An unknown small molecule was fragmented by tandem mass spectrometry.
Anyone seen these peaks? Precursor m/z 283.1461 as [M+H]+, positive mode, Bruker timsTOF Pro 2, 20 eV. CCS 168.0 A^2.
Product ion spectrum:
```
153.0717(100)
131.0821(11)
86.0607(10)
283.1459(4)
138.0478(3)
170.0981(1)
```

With [M+H]+ as the ion type, we get M = 283.1461 - 1.0073 = 282.1388.
Formula: C14H19FN2O3, +3.0 ppm, RDBE 6 (one of 24 candidates at 10 ppm).
Reading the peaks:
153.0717 C9H10FO+, loss of C5H10N2O2
131.0821 C5H11N2O2+, loss of C9H9FO
86.0607 C4H8NO+, loss of C10H12FNO2
Pieces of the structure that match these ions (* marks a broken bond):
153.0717 *C(C)c1cc(F)ccc1OC
131.0821 *NC(=O)C1CC(O)CN1
86.0607 *C1CC(O)CN1
Pretty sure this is COc1ccc(F)cc1C(C)NC(=O)C1CC(O)CN1 - formula checks out as C14H19FN2O3.
